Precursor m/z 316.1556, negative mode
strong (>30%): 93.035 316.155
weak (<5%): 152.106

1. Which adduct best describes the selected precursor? [M-H]-
2. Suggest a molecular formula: C18H23NO4
3. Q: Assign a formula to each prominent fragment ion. 152.106 C9H14NO-; 93.035 C6H5O-
4. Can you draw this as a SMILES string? COC1C2CC3CN(CCOc4ccccc4C(=O)O)C1C3C2
5. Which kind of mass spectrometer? Bruker timsTOF Pro 2
6. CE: stepped 20/40/60 eV
7. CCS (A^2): 177.7
